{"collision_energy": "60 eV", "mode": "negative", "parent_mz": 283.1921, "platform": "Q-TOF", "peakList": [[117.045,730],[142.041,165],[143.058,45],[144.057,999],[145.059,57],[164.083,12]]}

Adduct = [M-H]-
Neutral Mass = 284.2001
Precursor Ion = C17H23N4-
Fragments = 144.057 C8H6N3-, 142.041 C8H4N3-
Formula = C17H24N4
Rdbe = 8
Groups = secondary amine; aniline nitrogen; benzene ring; piperidine; pyrimidine
Smiles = CC1(C)CC(Nc2ncnc3ccccc23)CC(C)(C)N1
